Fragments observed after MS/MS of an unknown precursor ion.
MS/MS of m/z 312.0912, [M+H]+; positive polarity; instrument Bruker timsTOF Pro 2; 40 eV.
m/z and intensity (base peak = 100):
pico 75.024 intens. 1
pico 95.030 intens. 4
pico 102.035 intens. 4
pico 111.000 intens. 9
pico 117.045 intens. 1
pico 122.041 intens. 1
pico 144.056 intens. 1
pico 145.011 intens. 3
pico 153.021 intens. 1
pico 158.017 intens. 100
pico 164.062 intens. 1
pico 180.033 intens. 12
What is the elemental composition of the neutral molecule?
C14H15ClFN3O2
Can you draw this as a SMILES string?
Fc1cccc(Cl)c1NCc1noc(C2CCOCC2)n1
Name:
2-chloro-6-fluoro-N-{[5-(oxan-4-yl)-1,2,4-oxadiazol-3-yl]methyl}aniline
